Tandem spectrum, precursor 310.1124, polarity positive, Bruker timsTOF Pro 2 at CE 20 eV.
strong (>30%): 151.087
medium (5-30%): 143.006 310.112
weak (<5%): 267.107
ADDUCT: [M+H]+
CANDIDATE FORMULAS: C8H16F5N5S (+1.5 ppm), C15H17ClFN3O (+2.3 ppm), C14H22Cl2FNO (-3.6 ppm); 40 CHNOPSFCl formulas within 10 ppm
FORMULA: C15H17ClFN3O
PRECURSOR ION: C15H18ClFN3O+
GROUPS: amide; benzene ring; pyrazole; aryl fluoride; aryl chloride
SMILES: CC(C)c1cc(C(=O)NCc2c(F)cccc2Cl)nn1C
